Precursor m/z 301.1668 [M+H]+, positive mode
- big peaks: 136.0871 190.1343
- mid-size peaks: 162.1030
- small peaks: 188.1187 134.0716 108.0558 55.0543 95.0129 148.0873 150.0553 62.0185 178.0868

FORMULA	C16H20N4O2
FRAGMENTS	190.1343 C11H16N3+, 188.1187 C11H14N3+, 162.1030 C9H12N3+, 136.0871 C7H10N3+, 134.0716 C7H8N3+
GROUPS	amide, piperidine, furan, pyrazole
SMILES	O=C(NC1CCN(c2cc(C3CC3)[nH]n2)CC1)c1ccco1
INSTRUMENT	Orbitrap ID-X
COLLISION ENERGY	45% (normalized)
